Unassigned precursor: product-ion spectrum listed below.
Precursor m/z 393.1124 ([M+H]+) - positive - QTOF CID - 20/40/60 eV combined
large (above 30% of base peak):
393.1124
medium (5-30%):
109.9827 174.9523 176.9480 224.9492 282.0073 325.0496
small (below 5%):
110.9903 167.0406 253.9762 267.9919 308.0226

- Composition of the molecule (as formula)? C16H22F2N2O3S2
- List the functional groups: amide; tertiary amine; thiophene
- Structure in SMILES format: O=C(c1sccc1S(=O)(=O)C(F)F)N1CCCN(C2CCCC2)CC1
